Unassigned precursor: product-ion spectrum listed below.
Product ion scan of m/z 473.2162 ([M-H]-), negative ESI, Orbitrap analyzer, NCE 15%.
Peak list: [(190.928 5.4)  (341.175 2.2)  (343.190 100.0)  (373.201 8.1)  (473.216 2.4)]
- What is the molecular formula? C26H34O8
- Which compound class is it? Steroids and steroid derivatives / Pregnane steroids
- In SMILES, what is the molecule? CC1CC2C(C(O)CC3(C)C2CCC3(O)C(=O)COC(=O)CCC(=O)O)C2(C)C=CC(=O)C=C12
- Substance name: Methylprednisolone hemisuccinate
